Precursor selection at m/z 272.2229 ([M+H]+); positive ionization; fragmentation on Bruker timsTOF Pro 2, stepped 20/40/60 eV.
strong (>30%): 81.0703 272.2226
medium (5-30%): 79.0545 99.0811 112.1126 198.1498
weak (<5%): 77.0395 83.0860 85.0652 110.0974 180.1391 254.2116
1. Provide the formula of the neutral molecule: C15H29NO3
2. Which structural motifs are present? alcohol, secondary amine
3. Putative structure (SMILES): CC(C)COC1CC(NCC2(O)CCOC2)C1(C)C
